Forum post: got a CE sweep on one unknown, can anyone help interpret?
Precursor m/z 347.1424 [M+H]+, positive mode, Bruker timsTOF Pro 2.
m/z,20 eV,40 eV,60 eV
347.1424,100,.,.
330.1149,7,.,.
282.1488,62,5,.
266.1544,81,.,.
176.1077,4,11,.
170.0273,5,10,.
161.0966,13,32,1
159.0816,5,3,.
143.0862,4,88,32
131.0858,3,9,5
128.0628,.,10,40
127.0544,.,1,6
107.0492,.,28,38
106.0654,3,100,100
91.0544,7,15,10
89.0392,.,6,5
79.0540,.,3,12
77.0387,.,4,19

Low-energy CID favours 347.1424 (C18H23N2O3S+), whereas high-energy CID favours 106.0654 (C7H8N+).
Neutral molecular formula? C18H22N2O3S. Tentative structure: CC(C)Cc1ccccc1C(=O)NCc1ccc(S(N)(=O)=O)cc1.
